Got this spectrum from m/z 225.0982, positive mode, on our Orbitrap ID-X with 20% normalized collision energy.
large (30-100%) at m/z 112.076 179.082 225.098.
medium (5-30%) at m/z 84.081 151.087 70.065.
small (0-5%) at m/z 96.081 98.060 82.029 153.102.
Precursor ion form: [M+H]+
Give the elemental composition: C9H12N4O3
Annotated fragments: 112.076 C6H10NO+, 84.081 C5H10N+, 70.065 C4H8N+
2D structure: O=C(O)c1cn(CC(=O)N2CCCC2)nn1
Molecule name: 1-[2-oxo-2-(pyrrolidin-1-yl)ethyl]-1H-1,2,3-triazole-4-carboxylic acid
